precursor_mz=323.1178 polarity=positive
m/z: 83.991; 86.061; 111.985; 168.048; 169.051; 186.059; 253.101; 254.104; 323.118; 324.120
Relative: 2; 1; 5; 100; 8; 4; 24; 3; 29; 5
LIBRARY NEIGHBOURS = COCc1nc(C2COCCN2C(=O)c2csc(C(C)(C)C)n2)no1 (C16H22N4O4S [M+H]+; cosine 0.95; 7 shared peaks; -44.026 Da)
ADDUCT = [M+H]+
FORMULA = C14H18N4O3S
FRAGMENTS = 253.101 C12H17N2O2S+; 168.048 C8H10NOS+; 111.985 C4H2NOS+
RDBE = 8
GROUPS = amide, morpholine, thiazole
SMILES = CC(C)(C)c1nc(C(=O)N2CCOCC2c2ncon2)cs1
INSTRUMENT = Bruker timsTOF Pro 2
COLLISION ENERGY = 20/40/60 eV combined
CCS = 173.6
